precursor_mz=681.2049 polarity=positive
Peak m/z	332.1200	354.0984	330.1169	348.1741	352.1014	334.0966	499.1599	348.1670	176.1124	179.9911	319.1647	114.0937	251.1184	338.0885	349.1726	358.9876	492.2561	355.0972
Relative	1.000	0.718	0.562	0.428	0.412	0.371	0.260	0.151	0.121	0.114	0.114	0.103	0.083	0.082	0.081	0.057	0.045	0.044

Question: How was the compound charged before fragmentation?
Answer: [2M+Na]+
Question: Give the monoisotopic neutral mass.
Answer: 329.1086
Question: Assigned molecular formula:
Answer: C18H19NO3S
Question: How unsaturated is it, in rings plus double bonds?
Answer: 10
Question: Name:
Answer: 1-{9-azatricyclo[9.4.0.0,2,7]pentadeca-1(15),2,4,6,11,13-hexaen-9-yl}-2-methanesulfonylpropan-1-one
Question: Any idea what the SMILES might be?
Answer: CC(C(=O)N1Cc2ccccc2-c2ccccc2C1)S(C)(=O)=O
Question: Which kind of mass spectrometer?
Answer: Bruker timsTOF Pro 2
Question: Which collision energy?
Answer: 40 eV
Question: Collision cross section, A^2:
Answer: 240.3
